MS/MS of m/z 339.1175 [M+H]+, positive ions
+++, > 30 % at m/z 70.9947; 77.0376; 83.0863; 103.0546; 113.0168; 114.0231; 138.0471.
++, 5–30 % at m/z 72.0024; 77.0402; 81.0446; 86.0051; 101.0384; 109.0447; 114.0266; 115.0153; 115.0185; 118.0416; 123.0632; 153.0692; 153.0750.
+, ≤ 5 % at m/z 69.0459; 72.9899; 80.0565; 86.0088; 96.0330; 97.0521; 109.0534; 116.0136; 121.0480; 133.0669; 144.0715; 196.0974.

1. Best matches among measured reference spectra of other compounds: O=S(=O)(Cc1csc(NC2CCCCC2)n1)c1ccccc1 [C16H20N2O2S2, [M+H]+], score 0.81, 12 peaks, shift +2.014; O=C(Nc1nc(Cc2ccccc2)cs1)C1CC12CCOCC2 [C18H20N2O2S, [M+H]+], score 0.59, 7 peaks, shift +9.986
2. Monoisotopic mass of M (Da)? 338.1100
3. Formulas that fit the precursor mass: C16H19FN2O3S (+0.5 ppm), C12H22ClF3O5 (-1.7 ppm), C15H18N2O7 (-3.5 ppm), C17H20FO4P (+5.6 ppm), C8H18ClF3N6O3 (+6.3 ppm); 78 CHNOPSFCl formulas within 10 ppm
4. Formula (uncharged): C16H19FN2O3S
5. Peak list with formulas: 138.0471 C8H7FO+; 118.0416 C8H6O+; 109.0447 C7H6F+; 103.0546 C8H7+; 101.0384 C8H5+; 86.0051 C3H4NS+; 77.0376 C6H5+
6. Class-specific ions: 109.0447 = fluorobenzyl; 77.0376 = phenyl
7. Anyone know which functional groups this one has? amide, methoxy, benzene ring, thiazole, aryl fluoride
8. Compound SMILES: COc1ccc(F)cc1C(C)NC(=O)CCn1c(C)csc1=O
9. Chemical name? N-[1-(5-fluoro-2-methoxyphenyl)ethyl]-3-(4-methyl-2-oxo-2,3-dihydro-1,3-thiazol-3-yl)propanamide
10. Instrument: Bruker timsTOF Pro 2
11. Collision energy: 60 eV
12. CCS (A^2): 179.9
